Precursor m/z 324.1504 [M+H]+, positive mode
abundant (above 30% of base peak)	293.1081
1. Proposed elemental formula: C19H18FN3O
2. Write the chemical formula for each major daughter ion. 293.1081 C18H14FN2O+
3. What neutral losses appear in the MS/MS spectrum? CH5N (methylamine) to 293.1081
4. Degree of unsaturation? 12
5. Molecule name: Rucaparib
6. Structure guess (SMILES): CNCc1ccc(-c2[nH]c3cc(F)cc4c3c2CCNC4=O)cc1
7. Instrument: Orbitrap ID-X
8. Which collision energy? 20% (normalized)
